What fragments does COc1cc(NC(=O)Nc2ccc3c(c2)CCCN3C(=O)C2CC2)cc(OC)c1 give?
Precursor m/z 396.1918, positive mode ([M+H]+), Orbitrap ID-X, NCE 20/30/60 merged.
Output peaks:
tall, > 30 %: 154.0863 [C8H12NO2+] 217.1336 [C13H17N2O+]
medium, 5–30 %: 69.0334 [C4H5O+] 111.0679 [C6H9NO+] 121.0761 [C7H9N2+] 122.0601 [C7H8NO+] 139.0628 [C7H9NO2+] 147.0918 [C9H11N2+] 148.0996 [C9H12N2+] 161.1074 [C10H13N2+] 243.1129 [C14H15N2O2+] 396.1923 [C22H26N3O4+]
short, ≤ 5 %: 82.0651 [C5H8N+] 123.0679 [C7H9NO+] 132.0683 [C8H8N2+] 149.1074 [C9H13N2+] 180.0657 [C9H10NO3+] 187.0868 [C11H11N2O+] 189.1024 [C11H13N2O+]
